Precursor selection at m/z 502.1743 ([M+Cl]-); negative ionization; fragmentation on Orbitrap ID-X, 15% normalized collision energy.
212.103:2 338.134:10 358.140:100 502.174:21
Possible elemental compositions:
C17H30F5N3O6 (-1.2 ppm), C19H34ClF4NO5 (-2.7 ppm), C22H30FN3O7 (-4.0 ppm), C13H35ClFN9O2S2 (+4.6 ppm); 96 CHNOPSFCl formulas within 5 ppm
Molecular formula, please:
C22H30FN3O7
Fragment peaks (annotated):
358.140 C18H20N3O5-
double_bond_equivalents:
9
Any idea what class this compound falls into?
Peptidomimetics / Hybrid peptides
Enter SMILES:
COC(=O)CC(NC(=O)C(C)NC(=O)C(NC(=O)OCc1ccccc1)C(C)C)C(=O)CF
